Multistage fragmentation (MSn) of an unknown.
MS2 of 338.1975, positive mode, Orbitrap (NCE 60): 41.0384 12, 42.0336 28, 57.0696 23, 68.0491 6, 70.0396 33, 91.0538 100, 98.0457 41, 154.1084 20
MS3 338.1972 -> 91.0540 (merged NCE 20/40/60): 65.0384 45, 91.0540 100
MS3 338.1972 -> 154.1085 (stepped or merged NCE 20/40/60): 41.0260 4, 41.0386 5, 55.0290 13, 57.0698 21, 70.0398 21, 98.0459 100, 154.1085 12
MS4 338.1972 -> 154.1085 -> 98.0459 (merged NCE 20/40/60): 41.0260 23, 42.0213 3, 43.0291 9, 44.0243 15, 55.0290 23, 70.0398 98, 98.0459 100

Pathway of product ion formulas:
C19H24N5O+ -(C12H17N5O)-> C7H7+
C19H24N5O+ -(C13H12O)-> C6H12N5+ -(C4H8)-> C2H4N5+
{"adduct": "[M+H]+", "formula": "C19H23N5O", "smiles": "CCCCn1nnc(NCc2ccc(OCc3ccccc3)cc2)n1", "name": "N-[4-(benzyloxy)benzyl]-2-butyl-2H-tetrazol-5-amine"}
